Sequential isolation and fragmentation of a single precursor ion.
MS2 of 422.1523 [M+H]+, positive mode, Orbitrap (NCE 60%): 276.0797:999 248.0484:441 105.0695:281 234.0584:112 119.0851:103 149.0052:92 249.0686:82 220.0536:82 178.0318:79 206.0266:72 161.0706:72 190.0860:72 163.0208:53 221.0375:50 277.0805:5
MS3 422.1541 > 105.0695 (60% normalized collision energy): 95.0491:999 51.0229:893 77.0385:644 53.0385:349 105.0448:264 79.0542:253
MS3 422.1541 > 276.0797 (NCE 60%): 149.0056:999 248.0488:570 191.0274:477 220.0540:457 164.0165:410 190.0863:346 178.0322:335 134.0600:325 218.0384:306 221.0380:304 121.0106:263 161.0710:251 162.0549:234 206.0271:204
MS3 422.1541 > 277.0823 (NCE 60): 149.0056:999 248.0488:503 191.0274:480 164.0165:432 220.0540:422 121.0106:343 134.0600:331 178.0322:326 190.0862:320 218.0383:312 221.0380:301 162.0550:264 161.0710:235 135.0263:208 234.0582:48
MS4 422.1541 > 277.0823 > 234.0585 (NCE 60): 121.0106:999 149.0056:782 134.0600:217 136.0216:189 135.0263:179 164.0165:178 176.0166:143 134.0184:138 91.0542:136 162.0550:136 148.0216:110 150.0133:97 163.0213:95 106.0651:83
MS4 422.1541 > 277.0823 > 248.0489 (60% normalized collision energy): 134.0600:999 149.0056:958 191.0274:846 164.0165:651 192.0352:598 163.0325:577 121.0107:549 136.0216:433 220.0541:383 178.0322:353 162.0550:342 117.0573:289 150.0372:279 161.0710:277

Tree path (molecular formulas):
C23H24N3O3S+ -(C15H15N3O3S)-> C8H9+
C23H24N3O3S+ -(C10H10O)-> C13H14N3O2S+
formula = C23H23N3O3S
class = Benzoxazinones
smiles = CCN1C(=O)COc2ccc(-c3csc(NC(=O)CCc4ccc(C)cc4)n3)cc21
